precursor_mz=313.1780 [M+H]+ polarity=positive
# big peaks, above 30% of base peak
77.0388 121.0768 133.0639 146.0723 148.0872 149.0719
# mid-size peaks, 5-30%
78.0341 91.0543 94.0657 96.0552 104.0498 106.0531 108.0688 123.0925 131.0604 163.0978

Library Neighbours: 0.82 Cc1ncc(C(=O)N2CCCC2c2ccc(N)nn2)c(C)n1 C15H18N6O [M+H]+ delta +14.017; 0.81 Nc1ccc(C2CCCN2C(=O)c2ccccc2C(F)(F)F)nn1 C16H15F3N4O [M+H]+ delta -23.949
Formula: C16H20N6O
Smiles: CCc1nnc(C)cc1C(=O)N1CCCC1c1ccc(N)nn1
Name: 6-[1-(3-ethyl-6-methylpyridazine-4-carbonyl)pyrrolidin-2-yl]pyridazin-3-amine
Instrument: Bruker timsTOF Pro 2
Collision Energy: 60 eV
Ccs: 171.2
